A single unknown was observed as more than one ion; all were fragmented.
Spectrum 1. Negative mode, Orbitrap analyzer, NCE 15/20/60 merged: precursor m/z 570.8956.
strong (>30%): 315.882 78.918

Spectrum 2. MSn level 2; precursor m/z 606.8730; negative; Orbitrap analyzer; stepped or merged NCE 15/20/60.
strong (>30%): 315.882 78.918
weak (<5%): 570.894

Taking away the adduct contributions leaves 571.9029 from 570.8956 as [M-H]-; 571.9036 from 606.8730 as [M+Cl]-.
Write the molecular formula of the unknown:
C16H8Br2F6N6O
Fragment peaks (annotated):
from the [M+Cl]- precursor, 570.894 C16H7Br2F6N6O-; 315.882 C7H4Br2N5-; 78.918 Br-
What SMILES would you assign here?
O=C(Nc1cc(C(F)(F)F)cc(C(F)(F)F)c1)Nc1c(Br)cc(Br)cc1-c1nn[nH]n1
